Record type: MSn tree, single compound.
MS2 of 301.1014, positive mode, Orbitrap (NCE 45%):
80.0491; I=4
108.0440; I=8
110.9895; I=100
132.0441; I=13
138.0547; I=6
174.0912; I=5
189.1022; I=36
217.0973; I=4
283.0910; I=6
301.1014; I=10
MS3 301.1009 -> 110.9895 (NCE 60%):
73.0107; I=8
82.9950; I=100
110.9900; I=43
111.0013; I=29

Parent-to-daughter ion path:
C16H17N2O2S+ -(C11H14N2O)-> C5H3OS+
Adduct	[M+H]+
Formula	C16H16N2O2S
Smiles	Cc1cc(NC(=O)c2ccsc2)ccc1N1CCCC1=O
